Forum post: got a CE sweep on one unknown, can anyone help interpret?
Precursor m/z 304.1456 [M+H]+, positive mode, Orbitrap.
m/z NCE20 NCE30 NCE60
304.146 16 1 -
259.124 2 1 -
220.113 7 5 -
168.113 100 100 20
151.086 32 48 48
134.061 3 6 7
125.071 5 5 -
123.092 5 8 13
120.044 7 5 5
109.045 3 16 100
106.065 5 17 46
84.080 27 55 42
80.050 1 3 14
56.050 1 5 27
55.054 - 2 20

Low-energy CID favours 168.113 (C8H14N3O+), whereas high-energy CID favours 109.045 (C7H6F+).
{"formula": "C16H18FN3O2", "smiles": "Nc1cc(C2CCN(C(=O)Cc3cccc(F)c3)CC2)no1", "name": "1-[4-(5-AMINO-1,2-OXAZOL-3-YL)PIPERIDIN-1-YL]-2-(3-FLUOROPHENYL)ETHAN-1-ONE"}
